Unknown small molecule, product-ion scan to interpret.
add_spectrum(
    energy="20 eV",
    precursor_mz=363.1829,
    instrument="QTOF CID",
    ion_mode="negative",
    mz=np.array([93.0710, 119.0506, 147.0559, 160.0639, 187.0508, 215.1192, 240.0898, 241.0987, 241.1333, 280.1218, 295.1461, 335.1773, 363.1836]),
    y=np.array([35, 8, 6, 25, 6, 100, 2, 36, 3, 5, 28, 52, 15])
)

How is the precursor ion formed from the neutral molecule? [M-H]-. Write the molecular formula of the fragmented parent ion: C21H23N4O2-. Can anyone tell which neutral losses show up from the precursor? N2 (nitrogen) to 335.1773. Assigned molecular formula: C21H24N4O2. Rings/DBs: 12. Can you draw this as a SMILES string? C#CCCC1(CCC(=O)Nc2ccc3c(c2)CCC(=O)N3CC2CC2)N=N1.
